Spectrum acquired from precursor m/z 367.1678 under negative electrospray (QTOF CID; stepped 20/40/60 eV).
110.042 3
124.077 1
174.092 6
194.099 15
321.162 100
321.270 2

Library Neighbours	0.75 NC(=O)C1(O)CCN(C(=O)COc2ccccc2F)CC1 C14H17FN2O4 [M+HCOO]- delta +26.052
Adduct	[M+HCOO]-
Formula	C17H23FN2O3
Fragments	321.162 C17H22FN2O3-; 194.099 C11H13FNO-; 174.092 C11H12NO-
Smiles	CC(C)(C)C(=O)Nc1ccc(F)c(C(=O)NC2CCCOC2)c1
Name	5-(2,2-dimethylpropanamido)-2-fluoro-N-(oxan-3-yl)benzamide
